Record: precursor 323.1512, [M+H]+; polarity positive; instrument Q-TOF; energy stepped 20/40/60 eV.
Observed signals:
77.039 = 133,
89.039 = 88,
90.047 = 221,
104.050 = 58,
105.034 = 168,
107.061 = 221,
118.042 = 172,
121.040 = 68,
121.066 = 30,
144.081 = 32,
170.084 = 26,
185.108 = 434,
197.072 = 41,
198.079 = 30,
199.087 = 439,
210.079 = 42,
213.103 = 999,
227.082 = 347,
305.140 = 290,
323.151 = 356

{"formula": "C18H18N4O2", "smiles": "Cc1cc(C)n(Cc2ccc(C(=O)Nc3cnccc3O)cc2)n1"}
